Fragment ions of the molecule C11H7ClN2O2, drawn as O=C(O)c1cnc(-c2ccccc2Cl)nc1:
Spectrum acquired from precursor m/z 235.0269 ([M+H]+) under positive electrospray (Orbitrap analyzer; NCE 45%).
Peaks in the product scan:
over 30%	54.034,235.027
5 to 30%	52.018,70.028,138.010,155.060,191.037
up to 5%	71.012,98.023,128.049,129.044,131.060,147.055,199.050
